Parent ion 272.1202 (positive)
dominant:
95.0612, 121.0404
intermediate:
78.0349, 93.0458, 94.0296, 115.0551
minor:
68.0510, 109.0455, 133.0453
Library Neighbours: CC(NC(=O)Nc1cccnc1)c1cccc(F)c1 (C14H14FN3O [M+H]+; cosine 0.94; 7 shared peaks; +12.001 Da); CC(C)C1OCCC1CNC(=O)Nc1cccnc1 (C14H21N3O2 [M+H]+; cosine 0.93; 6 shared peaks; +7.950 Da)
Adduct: [M+H]+
Candidate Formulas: C12H15F2N3O2 (-1.1 ppm), C7H21N5O2S2 (-2.7 ppm), C15H14FN3O (+3.1 ppm), C11H23Cl2NO2 (+8.6 ppm), C8H11F2N9 (+8.8 ppm); 21 CHNOPSFCl formulas within 10 ppm
Formula: C15H14FN3O
Diagnostic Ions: 109.0455 = fluorobenzyl
Smiles: O=C(Nc1cccnc1)NC1(c2ccccc2F)CC1
Instrument: Bruker timsTOF Pro 2
Collision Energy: 60 eV
Ccs: 163.7
